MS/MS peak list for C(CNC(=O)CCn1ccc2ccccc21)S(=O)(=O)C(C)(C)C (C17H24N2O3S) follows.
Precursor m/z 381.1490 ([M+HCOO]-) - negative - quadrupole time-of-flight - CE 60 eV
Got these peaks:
[(63.963 76); (78.987 33); (116.051 100); (121.033 32); (135.052 3); (170.065 3); (187.088 6)]
CCS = 194.3
